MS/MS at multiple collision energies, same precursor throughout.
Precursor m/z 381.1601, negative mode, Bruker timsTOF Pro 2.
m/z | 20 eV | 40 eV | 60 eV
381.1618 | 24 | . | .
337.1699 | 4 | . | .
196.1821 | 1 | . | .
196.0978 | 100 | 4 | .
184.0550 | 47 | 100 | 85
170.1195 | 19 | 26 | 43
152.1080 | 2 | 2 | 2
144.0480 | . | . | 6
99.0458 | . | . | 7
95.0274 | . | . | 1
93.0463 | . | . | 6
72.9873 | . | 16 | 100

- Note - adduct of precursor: [M-H]-
- Can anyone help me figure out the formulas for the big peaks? 196.0978 C10H14NO3-, 184.0550 C7H10N3OS-, 170.1195 C9H16NO2-
- Proposed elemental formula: C17H26N4O4S
- Elucidated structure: C(=O)(Nc1nnc(C2CCOCC2)s1)NC(C)C1CC(C(=O)O)C1(C)C
